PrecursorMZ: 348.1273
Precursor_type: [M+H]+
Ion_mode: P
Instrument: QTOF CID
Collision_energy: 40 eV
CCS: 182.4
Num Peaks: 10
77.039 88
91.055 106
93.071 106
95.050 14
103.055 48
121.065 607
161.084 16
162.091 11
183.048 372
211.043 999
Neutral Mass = 347.1191
Precursor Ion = C18H22NO4S+
Fragments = 211.043 C10H11O3S+, 183.048 C9H11O2S+, 121.065 C8H9O+, 93.071 C7H9+, 91.055 C7H7+
Diagnostic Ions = 77.039 = phenyl
Formula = C18H21NO4S
Rdbe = 9
Groups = amide; benzene ring; furan
Name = 5-(5-methanesulfonyl-2,3-dimethylbenzoyl)-4H,5H,6H,7H,8H-furo[3,2-c]azepine
Smiles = Cc1cc(S(C)(=O)=O)cc(C(=O)N2CCCc3occc3C2)c1C
